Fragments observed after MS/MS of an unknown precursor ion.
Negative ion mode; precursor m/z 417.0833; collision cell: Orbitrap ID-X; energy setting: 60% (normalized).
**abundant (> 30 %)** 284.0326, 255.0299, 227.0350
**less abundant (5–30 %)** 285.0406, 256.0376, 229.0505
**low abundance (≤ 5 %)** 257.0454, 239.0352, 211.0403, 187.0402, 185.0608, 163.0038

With [M-H]- as the ion type, we get M = 417.0833 + 1.0073 = 418.0906.
Searched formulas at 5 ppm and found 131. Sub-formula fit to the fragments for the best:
C12H24FN4O5PS2 -1.0 ppm, 96%
C13H17F2N8O2PS +1.2 ppm, 98%
C19H16F2N4O3S -1.3 ppm, 100%
C16H14F4N4O5 +1.3 ppm, 86%
C20H18O10 +1.4 ppm, 100%
Equal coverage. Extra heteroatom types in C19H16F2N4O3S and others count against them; C20H18O10 stands (+1.4 ppm, RDBE 12).
Fragment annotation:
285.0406 C15H9O6-, loss of an anhydropentose (C5H8O4)
284.0326 C15H8O6-, loss of C5H9O4
257.0454 C14H9O5-, loss of C6H8O5
256.0376 C14H8O5-, loss of C6H9O5
255.0299 C14H7O5-, loss of C6H10O5
Structure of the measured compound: Juglanin, C20H18O10, O=c1c(OC2OC(CO)C(O)C2O)c(-c2ccc(O)cc2)oc2cc(O)cc(O)c12.
What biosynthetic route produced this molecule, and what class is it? Shikimates and Phenylpropanoids; Flavonoids; Flavonols
Where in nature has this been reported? Rosa gallica, Polygonum aviculare and 25 more
